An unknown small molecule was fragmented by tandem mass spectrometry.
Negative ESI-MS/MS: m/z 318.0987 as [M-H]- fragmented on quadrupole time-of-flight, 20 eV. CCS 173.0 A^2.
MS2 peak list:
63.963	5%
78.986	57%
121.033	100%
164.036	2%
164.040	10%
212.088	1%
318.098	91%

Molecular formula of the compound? C14H19F2NO3S
Proposed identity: N-[2-(3,4-difluorophenyl)propyl]-2-(propane-1-sulfonyl)acetamide
Top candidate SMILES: CCCS(=O)(=O)CC(=O)NCC(C)c1ccc(F)c(F)c1
